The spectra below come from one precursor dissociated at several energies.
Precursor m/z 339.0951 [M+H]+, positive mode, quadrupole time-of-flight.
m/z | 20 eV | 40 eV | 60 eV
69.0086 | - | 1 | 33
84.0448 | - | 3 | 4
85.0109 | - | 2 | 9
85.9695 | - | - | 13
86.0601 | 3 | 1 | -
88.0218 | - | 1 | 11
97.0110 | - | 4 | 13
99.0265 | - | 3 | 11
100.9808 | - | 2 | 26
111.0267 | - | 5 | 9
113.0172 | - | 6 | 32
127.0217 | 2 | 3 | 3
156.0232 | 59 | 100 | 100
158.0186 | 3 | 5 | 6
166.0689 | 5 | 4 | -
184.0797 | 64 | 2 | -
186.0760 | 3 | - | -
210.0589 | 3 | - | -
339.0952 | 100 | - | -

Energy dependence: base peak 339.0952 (C14H19N4O2S2+) at low CE -> 156.0232 (C5H6N3OS+) at high CE.
Q: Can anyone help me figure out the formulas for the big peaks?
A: 184.0797 C9H14NOS+, 156.0232 C5H6N3OS+, 113.0172 C4H5N2S+, 99.0265 C5H7S+, 97.0110 C5H5S+, 69.0086 C2HN2O+
Q: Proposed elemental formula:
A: C14H18N4O2S2
Q: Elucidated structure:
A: c1cscc1C1CN(C(=O)Nc2nnc(CC)s2)CC(C)O1
